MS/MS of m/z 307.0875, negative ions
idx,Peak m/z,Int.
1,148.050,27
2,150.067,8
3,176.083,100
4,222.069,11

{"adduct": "[M-H]-", "formula": "C13H16N4O3S", "smiles": "CCn1nc(C)cc1C(=O)NCCc1nc(C(=O)O)cs1", "name": "2-{2-[(1-ethyl-3-methyl-1H-pyrazol-5-yl)formamido]ethyl}-1,3-thiazole-4-carboxylic acid", "instrument": "Bruker timsTOF Pro 2", "collision_energy": "40 eV", "ccs": "194.2"}
